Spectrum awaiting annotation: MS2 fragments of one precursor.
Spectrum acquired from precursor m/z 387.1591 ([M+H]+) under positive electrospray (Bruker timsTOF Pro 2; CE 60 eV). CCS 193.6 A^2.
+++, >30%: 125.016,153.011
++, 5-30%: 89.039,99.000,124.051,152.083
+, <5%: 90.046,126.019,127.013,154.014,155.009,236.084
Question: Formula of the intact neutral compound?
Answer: C20H23ClN4O2
Question: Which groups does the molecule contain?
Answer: amide; aniline nitrogen; benzene ring; piperidine; aryl chloride
Question: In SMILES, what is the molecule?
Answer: Cc1ccc(Cl)cc1C(=O)N1CCCC(n2ncc(N3CCC3)cc2=O)C1
